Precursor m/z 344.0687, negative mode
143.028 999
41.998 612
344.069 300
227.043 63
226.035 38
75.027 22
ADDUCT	[M-H]-
FORMULA	C14H14F3N3O2S
SMILES	CCCSc1nnc(CNC(=O)c2cccc(C(F)(F)F)c2)o1
INSTRUMENT	Orbitrap ID-X
COLLISION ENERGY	NCE 15%
